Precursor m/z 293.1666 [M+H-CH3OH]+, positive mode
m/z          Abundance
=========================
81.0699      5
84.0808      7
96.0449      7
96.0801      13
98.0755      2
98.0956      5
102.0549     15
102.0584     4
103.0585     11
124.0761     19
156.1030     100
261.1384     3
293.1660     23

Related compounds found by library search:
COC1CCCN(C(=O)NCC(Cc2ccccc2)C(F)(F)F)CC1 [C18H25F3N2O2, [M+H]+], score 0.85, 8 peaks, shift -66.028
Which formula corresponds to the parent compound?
C17H25FN2O3
What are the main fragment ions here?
156.1030 C8H14NO2+; 124.0761 C7H10NO+; 102.0549 C4H8NO2+
Which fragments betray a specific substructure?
84.0808 = tetrahydropyridinium (piperidine type)
Resolved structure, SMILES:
COCC1CCCN(C(=O)NCC(OC)c2ccc(F)cc2)C1
What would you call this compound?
N-[2-(4-fluorophenyl)-2-methoxyethyl]-3-(methoxymethyl)piperidine-1-carboxamide
Instrument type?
Bruker timsTOF Pro 2
Energy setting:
stepped 20/40/60 eV
CCS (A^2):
166.8
